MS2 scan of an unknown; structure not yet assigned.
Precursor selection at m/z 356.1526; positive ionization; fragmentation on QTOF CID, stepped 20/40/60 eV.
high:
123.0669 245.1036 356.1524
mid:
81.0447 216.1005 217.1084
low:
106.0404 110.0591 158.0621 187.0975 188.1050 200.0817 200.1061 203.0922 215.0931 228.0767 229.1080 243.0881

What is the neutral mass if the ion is [M+H]+? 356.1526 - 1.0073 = 355.1453 Da.
The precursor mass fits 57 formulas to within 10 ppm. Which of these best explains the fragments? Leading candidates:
C13H21F4N5S -0.2 ppm, 99%
C9H20F2N9O2P +2.1 ppm, 100%
C16H23FN3O3P -2.2 ppm, 99%
C18H18FN5O2 +2.5 ppm, 100%
C13H19ClFN9 +4.9 ppm, 100%
Product-ion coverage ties C18H18FN5O2 with C13H19ClFN9; formula assigned as C18H18FN5O2 (+2.5 ppm, RDBE 12).
Fragment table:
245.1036 C12H13N4O2+, loss of C6H6FN
217.1084 C11H13N4O+, loss of C7H6FNO
216.1005 C13H14NO2+, loss of C5H5FN4
123.0669 C5H7N4+, loss of C13H12FNO2
110.0591 C6H8NO+, loss of C12H11FN4O
Portions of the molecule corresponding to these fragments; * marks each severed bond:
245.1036 *Oc1ccc(Cc2cnc(N)nc2N)cc1OC
216.1005 *c1ccc(OCc2cccnc2*)c(OC)c1
123.0669 *Cc1cnc(N)nc1N
110.0591 *OCc1cccnc1*
The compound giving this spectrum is 5-({4-[(2-fluoropyridin-3-yl)methoxy]-3-methoxyphenyl}methyl)pyrimidine-2,4-diamine, C18H18FN5O2, SMILES Nc1nc(N)ncc1Cc1ccc(OCc2cccnc2F)c(OC)c1.
